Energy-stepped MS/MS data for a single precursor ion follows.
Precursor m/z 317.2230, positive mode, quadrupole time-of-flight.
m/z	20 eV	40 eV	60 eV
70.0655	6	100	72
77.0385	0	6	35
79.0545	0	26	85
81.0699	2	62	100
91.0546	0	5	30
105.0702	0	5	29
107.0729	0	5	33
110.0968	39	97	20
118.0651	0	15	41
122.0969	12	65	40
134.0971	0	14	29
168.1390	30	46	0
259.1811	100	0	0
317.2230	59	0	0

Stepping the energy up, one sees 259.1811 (C16H23N2O+) lose its lead to 81.0699 (C6H9+).
ADDUCT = [M+H]+
FRAGMENTS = 259.1811 C16H23N2O+, 168.1390 C10H18NO+, 134.0971 C9H12N+, 122.0969 C8H12N+, 118.0651 C8H8N+, 110.0968 C7H12N+, 107.0729 C7H9N+, 105.0702 C8H9+
FORMULA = C19H28N2O2
SMILES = Cc1ccc(NC(=O)CN(C2CC2)C2CCCCC2O)c(C)c1
